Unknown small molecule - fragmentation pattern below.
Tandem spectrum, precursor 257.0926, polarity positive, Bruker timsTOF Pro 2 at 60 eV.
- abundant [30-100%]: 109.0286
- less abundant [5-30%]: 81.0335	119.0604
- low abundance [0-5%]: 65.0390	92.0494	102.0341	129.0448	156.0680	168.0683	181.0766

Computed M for [M+H]+: 257.0926 - 1.0073 = 256.0853
Of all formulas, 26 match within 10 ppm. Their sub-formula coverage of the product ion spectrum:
C14H12N2O3 +2.1 ppm, 100%
C11H13FN2O4 -2.4 ppm, 97%
C8H13N6O2P +6.1 ppm, 100%
C7H9FN8O2 +8.1 ppm, 100%
Parsimony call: C14H12N2O3 (+2.1 ppm, RDBE 10) beats C8H13N6O2P, which covers the fragments equally but needs more heteroatom kinds.
With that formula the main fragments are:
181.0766 C12H9N2+, loss of C2H4O3
119.0604 C7H7N2+, loss of C7H6O3
109.0286 C6H5O2+, loss of C8H8N2O
102.0341 C7H4N+, loss of C7H9NO3
92.0494 C6H6N+, loss of C8H7NO3
81.0335 C5H5O+, loss of C9H8N2O2
Portions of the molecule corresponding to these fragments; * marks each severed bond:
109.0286 *C(=O)c1occc1C
92.0494 *Nc1ccccc1*
81.0335 *c1occc1C
ID: Cc1ccoc1C(=O)N1CC(=O)Nc2ccccc21  FORMULA: C14H12N2O3
